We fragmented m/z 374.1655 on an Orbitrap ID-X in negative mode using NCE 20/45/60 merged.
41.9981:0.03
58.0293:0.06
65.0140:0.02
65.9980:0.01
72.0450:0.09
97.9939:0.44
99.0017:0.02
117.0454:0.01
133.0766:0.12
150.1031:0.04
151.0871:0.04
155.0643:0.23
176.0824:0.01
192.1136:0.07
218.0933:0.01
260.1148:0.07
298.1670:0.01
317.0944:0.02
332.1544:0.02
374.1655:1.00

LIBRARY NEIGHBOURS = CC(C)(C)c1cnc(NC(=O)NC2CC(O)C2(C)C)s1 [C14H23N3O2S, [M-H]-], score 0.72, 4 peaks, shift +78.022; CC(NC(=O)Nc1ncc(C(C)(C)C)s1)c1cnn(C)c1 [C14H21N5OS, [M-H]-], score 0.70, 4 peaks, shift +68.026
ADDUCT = [M-H]-
FORMULA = C18H25N5O2S
FRAGMENTS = 192.1136 C10H14N3O-; 155.0643 C7H11N2S-; 151.0871 C8H11N2O-; 150.1031 C8H12N3-; 133.0766 C8H9N2-; 97.9939 C3H2N2S-; 72.0450 C3H6NO-; 58.0293 C2H4NO-
DIAGNOSTIC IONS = 41.9981 = cyanate
RDBE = 9
GROUPS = amide; pyrazole; thiazole
SMILES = CC(C)(C)c1cnc(NC(=O)c2cnn3c2CC(CNC(C)=O)CC3)s1
